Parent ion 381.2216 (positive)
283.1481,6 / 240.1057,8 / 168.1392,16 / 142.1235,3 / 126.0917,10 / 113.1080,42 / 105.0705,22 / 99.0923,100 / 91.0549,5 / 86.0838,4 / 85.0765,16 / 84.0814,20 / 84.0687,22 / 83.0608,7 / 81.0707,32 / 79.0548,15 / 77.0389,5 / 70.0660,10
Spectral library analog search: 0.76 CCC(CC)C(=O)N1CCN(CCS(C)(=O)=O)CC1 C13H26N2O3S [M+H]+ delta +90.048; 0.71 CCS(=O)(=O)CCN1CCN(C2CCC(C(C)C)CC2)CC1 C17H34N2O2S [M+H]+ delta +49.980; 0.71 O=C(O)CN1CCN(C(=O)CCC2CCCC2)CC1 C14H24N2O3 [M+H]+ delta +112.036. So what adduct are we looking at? [M+H]+. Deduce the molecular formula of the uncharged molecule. C20H32N2O3S. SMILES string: Cc1ccc(C)c(S(=O)(=O)CCN2CCN(C(=O)CCC(C)C)CC2)c1. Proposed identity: 1-{4-[2-(2,5-dimethylbenzenesulfonyl)ethyl]piperazin-1-yl}-4-methylpentan-1-one. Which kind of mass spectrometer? Bruker timsTOF Pro 2. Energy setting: 60 eV. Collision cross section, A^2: 201.9.
